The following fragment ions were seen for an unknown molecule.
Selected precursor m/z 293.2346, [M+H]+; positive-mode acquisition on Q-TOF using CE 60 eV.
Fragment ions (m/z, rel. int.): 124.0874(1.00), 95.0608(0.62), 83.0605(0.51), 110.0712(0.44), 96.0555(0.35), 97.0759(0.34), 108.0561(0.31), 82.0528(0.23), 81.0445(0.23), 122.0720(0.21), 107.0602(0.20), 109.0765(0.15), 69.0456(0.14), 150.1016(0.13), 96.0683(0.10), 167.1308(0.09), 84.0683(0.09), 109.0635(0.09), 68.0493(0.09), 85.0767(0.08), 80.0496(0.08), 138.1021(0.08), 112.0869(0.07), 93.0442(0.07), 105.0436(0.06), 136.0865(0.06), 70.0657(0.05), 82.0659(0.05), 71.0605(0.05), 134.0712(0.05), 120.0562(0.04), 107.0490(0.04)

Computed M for [M+H]+: 293.2346 - 1.0073 = 292.2273
Exam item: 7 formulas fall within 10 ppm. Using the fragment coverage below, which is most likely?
C13H29FN4O2 -0.4 ppm, 6%
C14H33N2O2P -2.2 ppm, 32%
C16H28N4O +3.5 ppm, 100%
C13H32N4OS -8.1 ppm, 5%
C9H25FN10 +8.7 ppm, 32%
The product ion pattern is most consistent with C16H28N4O (mass error +3.5 ppm, RDBE 5).
How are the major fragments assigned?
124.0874 C6H10N3+, loss of C10H19NO
110.0712 C5H8N3+, loss of C11H21NO
108.0561 C5H6N3+, loss of C11H23NO
97.0759 C5H9N2+, loss of C11H20N2O
96.0555 C4H6N3+, loss of C12H23NO
95.0608 C5H7N2+, loss of C11H22N2O
83.0605 C4H7N2+, loss of C12H22N2O
82.0528 C4H6N2+, loss of C12H23N2O
81.0445 C4H5N2+, loss of C12H24N2O
Likely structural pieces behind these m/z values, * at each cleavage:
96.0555 *N(*)c1cnn(C)c1
83.0605 *c1cnn(C)c1
82.0528 *c1cnn(C)c1
81.0445 *c1cnn(C)c1
Taken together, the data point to 1-[4-(1-methyl-1H-pyrazol-4-yl)piperazin-1-yl]-2-propylpentan-1-one (C16H28N4O; CCCC(CCC)C(=O)N1CCN(c2cnn(C)c2)CC1).
